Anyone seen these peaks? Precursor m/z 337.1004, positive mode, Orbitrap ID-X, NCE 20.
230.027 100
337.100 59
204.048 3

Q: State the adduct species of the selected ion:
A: [M+H]+
Q: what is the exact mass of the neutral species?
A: 336.0932
Q: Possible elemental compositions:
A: C19H16N2O2S (-0.4 ppm), C10H18FN6O2PS (-0.7 ppm), C13H19Cl2FN4O (+3.4 ppm), C10H16N4O9 (+4.2 ppm); 44 CHNOPSFCl formulas within 5 ppm
Q: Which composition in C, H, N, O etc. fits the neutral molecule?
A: C19H16N2O2S
Q: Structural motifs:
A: amide; benzene ring; thiophene
Q: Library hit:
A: N-[3-(3-toluidinocarbonyl)phenyl]-2-thiophenecarboxamide
Q: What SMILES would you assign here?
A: Cc1cccc(NC(=O)c2cccc(NC(=O)c3cccs3)c2)c1
